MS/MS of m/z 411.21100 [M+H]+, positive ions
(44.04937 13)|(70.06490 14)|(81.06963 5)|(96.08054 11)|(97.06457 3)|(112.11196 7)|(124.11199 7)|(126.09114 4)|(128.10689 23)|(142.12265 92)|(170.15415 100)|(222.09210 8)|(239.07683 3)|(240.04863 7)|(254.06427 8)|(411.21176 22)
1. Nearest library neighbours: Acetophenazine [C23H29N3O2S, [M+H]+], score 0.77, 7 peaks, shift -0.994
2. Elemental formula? C24H30N2O2S
3. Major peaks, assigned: 170.15415 C10H20NO+; 142.12265 C8H16NO+; 128.10689 C7H14NO+
4. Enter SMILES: CC(=O)c1ccc2c(c1)N(CCCN1CCC(CCO)CC1)c1ccccc1S2
5. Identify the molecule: Piperacetazine
6. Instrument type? Orbitrap ID-X
7. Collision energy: merged NCE 20/45/60
